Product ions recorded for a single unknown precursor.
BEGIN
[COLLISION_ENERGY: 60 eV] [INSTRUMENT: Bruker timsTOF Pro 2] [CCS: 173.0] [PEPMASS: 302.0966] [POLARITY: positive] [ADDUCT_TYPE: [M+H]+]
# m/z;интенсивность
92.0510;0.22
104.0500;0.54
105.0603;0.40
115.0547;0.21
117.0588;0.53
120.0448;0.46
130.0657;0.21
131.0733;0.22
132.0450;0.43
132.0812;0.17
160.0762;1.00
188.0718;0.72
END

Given [M+H]+, one obtains M = 302.0966 - 1.0073 = 301.0893 Da.
Of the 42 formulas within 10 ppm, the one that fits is C15H15N3O2S (+2.7 ppm, RDBE 10).
Fragment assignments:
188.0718 C11H10NO2+, loss of C4H6N2S
160.0762 C10H10NO+, loss of C5H6N2OS
120.0448 C7H6NO+, loss of C8H10N2OS
117.0588 C8H7N+, loss of C7H9N2O2S
104.0500 C7H6N+, loss of C8H10N2O2S
Cleavage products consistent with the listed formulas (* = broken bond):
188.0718 *C(=O)c1ccc(N2CCCC2=O)cc1
160.0762 *c1ccc(N2CCCC2=O)cc1
120.0448 *NC(=O)c1ccc(*)cc1
Assigned: N-(5-methyl-1,3-thiazol-2-yl)-4-(2-oxopyrrolidin-1-yl)benzamide / C15H15N3O2S / Cc1cnc(NC(=O)c2ccc(N3CCCC3=O)cc2)s1
Caveat: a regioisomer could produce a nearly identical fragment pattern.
